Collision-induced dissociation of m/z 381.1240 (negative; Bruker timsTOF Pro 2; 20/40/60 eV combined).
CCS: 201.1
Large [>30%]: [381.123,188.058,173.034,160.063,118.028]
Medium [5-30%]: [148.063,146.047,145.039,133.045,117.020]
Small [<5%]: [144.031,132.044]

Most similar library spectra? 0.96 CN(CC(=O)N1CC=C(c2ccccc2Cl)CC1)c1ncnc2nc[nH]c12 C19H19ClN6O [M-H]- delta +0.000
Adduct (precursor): [M+HCOO]-
Formula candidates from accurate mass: C11H23ClF2N2O5 (-1.7 ppm), C20H17FN2O2 (-4.8 ppm), C14H25ClN2O3S (-4.9 ppm); 63 CHNOPSFCl formulas within 10 ppm
Formula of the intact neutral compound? C20H17FN2O2
Fragment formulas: 188.058 C10H8N2O2-; 133.045 C9H6F-
Any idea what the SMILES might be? CC1c2c(F)cccc2CCN1C(=O)c1c[nH]c(=O)c2ccccc12
Proper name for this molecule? 4-(8-fluoro-1-methyl-1,2,3,4-tetrahydroisoquinoline-2-carbonyl)-1,2-dihydroisoquinolin-1-one
